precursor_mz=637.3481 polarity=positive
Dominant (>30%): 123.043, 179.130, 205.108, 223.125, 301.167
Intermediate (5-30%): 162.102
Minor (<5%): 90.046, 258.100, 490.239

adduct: [2M+H]+
neutral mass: 318.1692
formula: C16H22N4O3
fragments: 301.167 C16H21N4O2+; 205.108 C10H13N4O+; 123.043 C7H7O2+
groups: amide, alcohol, furan
smiles: Cc1cc(C)c(C(=O)NCC2CC(c3nncn3C)CC2O)o1
instrument: Bruker timsTOF Pro 2
collision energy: 60 eV
ccs: 241.6
